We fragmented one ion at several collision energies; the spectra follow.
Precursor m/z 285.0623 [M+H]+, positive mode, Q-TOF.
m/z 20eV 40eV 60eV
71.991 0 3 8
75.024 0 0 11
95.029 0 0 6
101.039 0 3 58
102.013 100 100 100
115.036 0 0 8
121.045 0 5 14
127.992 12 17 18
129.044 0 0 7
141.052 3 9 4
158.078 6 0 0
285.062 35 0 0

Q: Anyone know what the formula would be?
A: C11H10F2N4OS
Q: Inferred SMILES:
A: O=C(NCCc1cc(F)cc(F)c1)Nc1cnns1
